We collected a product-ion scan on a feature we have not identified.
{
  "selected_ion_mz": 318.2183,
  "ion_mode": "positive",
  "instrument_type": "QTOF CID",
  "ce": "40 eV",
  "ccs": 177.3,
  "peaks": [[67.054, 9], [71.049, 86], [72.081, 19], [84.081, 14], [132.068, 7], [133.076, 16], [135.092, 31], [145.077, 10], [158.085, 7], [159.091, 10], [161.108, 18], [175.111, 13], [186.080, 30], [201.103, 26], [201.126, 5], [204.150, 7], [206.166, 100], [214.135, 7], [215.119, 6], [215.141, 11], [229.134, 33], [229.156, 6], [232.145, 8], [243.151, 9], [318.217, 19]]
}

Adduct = [M+H]+
Formula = C18H27N3O2
Smiles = CCN1CCN(c2ccccc2NC(=O)CC2CCCO2)CC1
